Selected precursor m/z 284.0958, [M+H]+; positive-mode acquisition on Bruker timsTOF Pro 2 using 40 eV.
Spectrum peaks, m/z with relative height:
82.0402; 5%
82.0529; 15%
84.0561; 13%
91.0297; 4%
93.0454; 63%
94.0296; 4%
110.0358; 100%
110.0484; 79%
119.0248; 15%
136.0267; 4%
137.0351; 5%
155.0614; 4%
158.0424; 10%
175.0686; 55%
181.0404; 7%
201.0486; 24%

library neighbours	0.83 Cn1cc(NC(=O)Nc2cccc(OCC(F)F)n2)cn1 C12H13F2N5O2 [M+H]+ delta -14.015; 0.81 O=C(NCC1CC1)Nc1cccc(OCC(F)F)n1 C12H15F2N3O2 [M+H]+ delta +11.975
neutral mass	283.0881
formula	C11H11F2N5O2
smiles	O=C(Nc1cn[nH]c1)Nc1cccc(OCC(F)F)n1
